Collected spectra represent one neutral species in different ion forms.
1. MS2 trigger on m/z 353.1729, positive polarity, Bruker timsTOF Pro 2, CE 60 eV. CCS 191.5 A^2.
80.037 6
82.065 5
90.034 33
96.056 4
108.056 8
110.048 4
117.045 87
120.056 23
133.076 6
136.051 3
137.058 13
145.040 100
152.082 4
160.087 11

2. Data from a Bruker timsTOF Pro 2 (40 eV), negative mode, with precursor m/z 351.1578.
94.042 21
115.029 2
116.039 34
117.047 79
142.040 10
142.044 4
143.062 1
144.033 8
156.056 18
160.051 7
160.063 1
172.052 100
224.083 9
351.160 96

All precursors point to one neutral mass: 352.1656 from 353.1729 as [M+H]+; 352.1651 from 351.1578 as [M-H]-.
formula	C18H20N6O2
fragments	from the [M+H]+ precursor, 160.087 C9H10N3+; 145.040 C8H5N2O+; 120.056 C6H6N3+; 117.045 C7H5N2+; 108.056 C5H6N3+
smiles	COC1CC(CNC(=O)c2ccc3[nH]ncc3c2)N(c2ccncn2)C1
